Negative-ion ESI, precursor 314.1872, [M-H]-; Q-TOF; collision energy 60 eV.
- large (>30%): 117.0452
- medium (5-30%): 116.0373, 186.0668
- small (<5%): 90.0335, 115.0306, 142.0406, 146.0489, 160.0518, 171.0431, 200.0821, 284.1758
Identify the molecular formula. C18H25N3O2. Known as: N-[(2R)-1-cyclohexylpropan-2-yl]-2-(hydroxymethyl)-1H-1,3-benzodiazole-4-carboxamide. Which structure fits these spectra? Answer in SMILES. CC(CC1CCCCC1)NC(=O)c1cccc2[nH]c(CO)nc12.
